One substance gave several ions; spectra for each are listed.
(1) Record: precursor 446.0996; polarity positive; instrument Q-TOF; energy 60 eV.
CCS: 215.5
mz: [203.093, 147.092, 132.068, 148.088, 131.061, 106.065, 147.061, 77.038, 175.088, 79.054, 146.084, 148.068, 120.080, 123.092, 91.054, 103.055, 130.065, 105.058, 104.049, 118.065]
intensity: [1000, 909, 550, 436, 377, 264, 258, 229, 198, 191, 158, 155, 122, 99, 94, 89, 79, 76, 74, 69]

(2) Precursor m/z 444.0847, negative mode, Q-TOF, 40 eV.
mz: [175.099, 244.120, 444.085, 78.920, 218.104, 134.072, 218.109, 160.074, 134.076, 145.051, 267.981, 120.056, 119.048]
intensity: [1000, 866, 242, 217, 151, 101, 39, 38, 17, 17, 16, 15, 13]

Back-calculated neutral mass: 445.0923 from 446.0996 as [M+H]+, 445.0920 from 444.0847 as [M-H]-.
Q: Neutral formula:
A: C20H21BrFN5O
Q: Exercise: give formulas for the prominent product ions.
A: from the [M-H]- precursor, 244.120 C12H14N5O-; 218.104 C10H12N5O-; 175.099 C9H11N4-; 134.072 C7H8N3-; 78.920 Br-
Q: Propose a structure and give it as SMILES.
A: Cc1nn(C)c(C)c1-c1cc(C(=O)NC2CC(c3ccc(F)c(Br)c3)C2)[nH]n1
Q: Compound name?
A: 1',3',5'-trimethyl-N-[(1r,3r)-3-(3-bromo-4-fluorophenyl)cyclobutyl]-1H,1'H-[3,4'-bipyrazole]-5-carboxamide
